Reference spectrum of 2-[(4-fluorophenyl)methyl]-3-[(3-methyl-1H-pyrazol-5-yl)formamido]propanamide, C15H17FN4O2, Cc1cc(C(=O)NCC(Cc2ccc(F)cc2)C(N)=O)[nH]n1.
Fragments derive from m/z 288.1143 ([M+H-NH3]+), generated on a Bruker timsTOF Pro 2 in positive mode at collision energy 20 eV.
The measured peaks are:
-----
163.0557 | 999 C10H8FO+
109.0401 | 942 C5H5N2O+
138.0668 | 852
135.0610 | 784 C9H8F+
288.1147 | 158 C15H15FN3O2+
126.0669 | 80
115.0546 | 25 C9H7+
108.0561 | 21 C5H6N3+
-----
